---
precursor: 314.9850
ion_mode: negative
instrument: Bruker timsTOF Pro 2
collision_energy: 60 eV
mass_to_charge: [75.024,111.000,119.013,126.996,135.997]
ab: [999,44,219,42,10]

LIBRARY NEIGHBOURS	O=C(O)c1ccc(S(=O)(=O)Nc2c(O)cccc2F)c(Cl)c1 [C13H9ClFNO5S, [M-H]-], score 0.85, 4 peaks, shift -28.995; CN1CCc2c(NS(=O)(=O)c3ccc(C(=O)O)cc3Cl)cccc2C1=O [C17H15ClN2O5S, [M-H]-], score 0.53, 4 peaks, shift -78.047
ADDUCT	[M-H]-
FORMULA	C11H9ClN2O5S
FRAGMENTS	119.013 C7H3O2-, 111.000 C6H4Cl-, 75.024 C6H3-
SMILES	Cc1oncc1NS(=O)(=O)c1ccc(C(=O)O)cc1Cl
NAME	3-chloro-4-[(5-methyl-1,2-oxazol-4-yl)sulfamoyl]benzoic acid
